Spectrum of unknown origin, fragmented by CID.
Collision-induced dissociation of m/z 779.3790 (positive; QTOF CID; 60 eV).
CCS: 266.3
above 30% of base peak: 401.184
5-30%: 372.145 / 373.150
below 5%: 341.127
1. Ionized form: [2M+Na]+
2. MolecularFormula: C23H26N2O3
3. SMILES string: CCOc1cccc2[nH]cc(CC(=O)N(Cc3ccccc3OC)C3CC3)c12
